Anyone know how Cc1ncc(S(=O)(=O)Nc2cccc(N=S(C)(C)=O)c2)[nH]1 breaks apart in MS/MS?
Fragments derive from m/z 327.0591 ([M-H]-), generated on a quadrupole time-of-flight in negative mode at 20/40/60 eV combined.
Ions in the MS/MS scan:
80.0375 (9), 81.0445 (17, C4H5N2-), 96.0319 (9), 143.9995 (8, C4H4N2O2S-), 152.0044 (9), 185.0818 (3), 186.0915 (3), 233.0508 (13), 297.0118 (100, C10H9N4O3S2-), 327.0584 (60, C12H15N4O3S2-)
